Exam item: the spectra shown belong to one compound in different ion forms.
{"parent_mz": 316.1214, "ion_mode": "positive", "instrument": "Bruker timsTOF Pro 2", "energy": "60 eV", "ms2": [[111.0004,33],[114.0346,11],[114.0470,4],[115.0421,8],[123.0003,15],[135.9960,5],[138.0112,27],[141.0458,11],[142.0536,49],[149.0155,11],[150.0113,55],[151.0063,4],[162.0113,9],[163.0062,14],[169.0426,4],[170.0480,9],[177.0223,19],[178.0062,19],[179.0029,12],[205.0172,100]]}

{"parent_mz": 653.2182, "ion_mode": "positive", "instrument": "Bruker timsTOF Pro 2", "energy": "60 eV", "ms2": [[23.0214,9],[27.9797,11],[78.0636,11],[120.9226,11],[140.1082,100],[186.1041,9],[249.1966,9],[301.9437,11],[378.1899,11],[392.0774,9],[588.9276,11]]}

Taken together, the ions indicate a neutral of 315.1141 from 316.1214 as [M+H]+; 315.1145 from 653.2182 as [2M+Na]+.
Which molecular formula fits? C17H18ClN3O
Peak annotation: from the [2M+Na]+ precursor, 140.1082 C8H14NO+
Structural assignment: O=C(c1cnn(-c2ccc(Cl)cc2)c1)N1CCC2(CCC2)C1
Assigned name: 6-[1-(4-chlorophenyl)-1H-pyrazole-4-carbonyl]-6-azaspiro[3.4]octane
